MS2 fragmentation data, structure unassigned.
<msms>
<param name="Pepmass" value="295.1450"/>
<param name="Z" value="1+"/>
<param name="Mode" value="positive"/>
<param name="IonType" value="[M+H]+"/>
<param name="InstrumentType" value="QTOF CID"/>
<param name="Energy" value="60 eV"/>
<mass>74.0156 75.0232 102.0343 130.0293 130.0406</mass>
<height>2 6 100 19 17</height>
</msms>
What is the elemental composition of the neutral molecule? C18H18N2O2
What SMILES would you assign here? Oc1ccc(C(C)(C)C)cc1NC(=O)c1ccc(C#N)cc1
